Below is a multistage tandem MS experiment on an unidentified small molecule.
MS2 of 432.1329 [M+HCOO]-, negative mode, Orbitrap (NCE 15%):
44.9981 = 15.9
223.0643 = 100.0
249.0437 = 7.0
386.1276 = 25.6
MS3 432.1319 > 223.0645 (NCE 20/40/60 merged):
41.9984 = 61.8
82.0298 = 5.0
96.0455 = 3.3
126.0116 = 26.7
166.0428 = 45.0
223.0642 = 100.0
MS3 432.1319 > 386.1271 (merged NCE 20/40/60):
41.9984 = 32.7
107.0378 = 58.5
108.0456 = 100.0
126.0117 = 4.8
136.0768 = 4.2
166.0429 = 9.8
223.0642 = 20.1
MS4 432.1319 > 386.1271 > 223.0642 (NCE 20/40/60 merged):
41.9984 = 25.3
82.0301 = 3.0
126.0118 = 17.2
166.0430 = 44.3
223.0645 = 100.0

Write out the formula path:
C21H23ClN3O5- -(C10H11NO4)-> C11H12ClN2O-
C21H23ClN3O5- -(CH2O2)-> C20H21ClN3O3- -(C9H9NO2)-> C11H12ClN2O-
Question: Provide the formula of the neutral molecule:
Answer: C20H22ClN3O3
Question: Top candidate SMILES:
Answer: CCOc1ccccc1NC(=O)NCC1CC(=O)N(c2ccc(Cl)cc2)C1
